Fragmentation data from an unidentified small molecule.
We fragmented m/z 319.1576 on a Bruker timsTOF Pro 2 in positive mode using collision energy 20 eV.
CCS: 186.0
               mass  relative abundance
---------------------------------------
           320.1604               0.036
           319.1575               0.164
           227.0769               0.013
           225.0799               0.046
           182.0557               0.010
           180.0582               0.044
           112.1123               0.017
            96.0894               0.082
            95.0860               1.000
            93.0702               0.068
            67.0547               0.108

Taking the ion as [M+H]+, the neutral mass is 319.1576 - 1.0073 = 318.1503 Da.
10 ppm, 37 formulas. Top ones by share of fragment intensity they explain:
C13H20F2N4O3 -0.1 ppm, 92%
C18H23ClN2O +1.4 ppm, 90%
C13H23FN4O2S -7.1 ppm, 92%
C13H20F2N4O3 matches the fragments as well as C18H23ClN2O; still, the formula is C18H23ClN2O (+1.4 ppm, RDBE 8).
With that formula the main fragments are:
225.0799 C11H14ClN2O+, loss of C7H10
180.0582 C10H11ClN+, loss of C8H13NO
95.0860 C7H11+, loss of C11H13ClN2O
93.0702 C7H9+, loss of C11H15ClN2O
67.0547 C5H7+, loss of C13H17ClN2O
Candidate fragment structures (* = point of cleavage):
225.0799 *NC(=O)CNC1(c2cccc(Cl)c2)CC1
180.0582 *CNC1(c2cccc(Cl)c2)CC1
95.0860 *C(C1CC1)C1CC1
93.0702 *C(C1CC1)C1CC1
Assigned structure O=C(CNC1(c2cccc(Cl)c2)CC1)NC(C1CC1)C1CC1; molecular formula C18H23ClN2O.
